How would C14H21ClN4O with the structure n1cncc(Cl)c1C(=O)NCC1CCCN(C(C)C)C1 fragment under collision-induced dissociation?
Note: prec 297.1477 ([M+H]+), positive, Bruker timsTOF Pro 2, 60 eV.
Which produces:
85.979/0.605; 96.081/0.175 = C6H10N+; 98.097/0.184 = C6H12N+; 112.991/1.000 = C4H2ClN2+; 115.006/0.349 = C4H4ClN2+; 140.986/0.138 = C5H2ClN2O+; 141.103/0.120 = C7H13N2O+; 143.001/0.084 = C5H4ClN2O+
CCS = 172.2
